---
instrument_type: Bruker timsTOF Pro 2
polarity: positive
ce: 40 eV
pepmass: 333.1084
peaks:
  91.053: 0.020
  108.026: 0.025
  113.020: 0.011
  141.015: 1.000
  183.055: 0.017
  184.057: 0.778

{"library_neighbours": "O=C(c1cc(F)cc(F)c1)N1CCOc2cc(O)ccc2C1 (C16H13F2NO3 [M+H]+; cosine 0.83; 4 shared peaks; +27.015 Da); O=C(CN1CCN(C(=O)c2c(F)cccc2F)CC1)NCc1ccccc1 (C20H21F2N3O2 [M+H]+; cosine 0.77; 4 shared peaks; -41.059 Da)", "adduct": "[M+H]+", "formula": "C14H18F2N2O3S", "groups": "amide, sulfonamide, benzene ring, aryl fluoride", "smiles": "CC1CC(S(=O)(=O)NCCNC(=O)c2c(F)cccc2F)C1"}
